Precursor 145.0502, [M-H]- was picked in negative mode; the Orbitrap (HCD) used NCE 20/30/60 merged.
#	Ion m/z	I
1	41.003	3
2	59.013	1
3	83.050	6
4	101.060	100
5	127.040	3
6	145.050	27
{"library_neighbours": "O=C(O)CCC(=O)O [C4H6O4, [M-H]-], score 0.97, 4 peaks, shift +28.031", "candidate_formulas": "C6H10O4 (-3.0 ppm)", "formula": "C6H10O4", "fragments": "127.040 C6H7O3-, 101.060 C5H9O2-, 83.050 C5H7O-, 41.003 C2HO-", "neutral_losses": "H2O (water) to 127.040; CO2 (carbon dioxide) to 101.060", "class": "Fatty Acyls / Fatty acids and conjugates", "groups": "carboxylic acid", "smiles": "CC(CC(=O)O)CC(=O)O", "name": "3-METHYLGLUTARIC ACID"}
